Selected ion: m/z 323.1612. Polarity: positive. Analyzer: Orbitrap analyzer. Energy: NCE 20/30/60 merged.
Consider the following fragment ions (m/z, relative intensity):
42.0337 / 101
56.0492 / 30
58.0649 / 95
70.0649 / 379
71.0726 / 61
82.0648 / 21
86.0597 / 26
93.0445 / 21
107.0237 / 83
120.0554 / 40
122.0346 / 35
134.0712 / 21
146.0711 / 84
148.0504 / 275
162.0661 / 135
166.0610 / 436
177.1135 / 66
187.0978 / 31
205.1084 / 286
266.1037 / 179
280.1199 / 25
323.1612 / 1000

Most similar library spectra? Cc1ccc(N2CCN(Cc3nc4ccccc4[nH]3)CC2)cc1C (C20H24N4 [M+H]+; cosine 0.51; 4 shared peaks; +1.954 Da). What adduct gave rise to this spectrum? [M+H]+. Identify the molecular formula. C17H18N6O. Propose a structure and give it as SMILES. CN1CCN(c2ncncc2-c2nc(-c3ccccc3)no2)CC1.
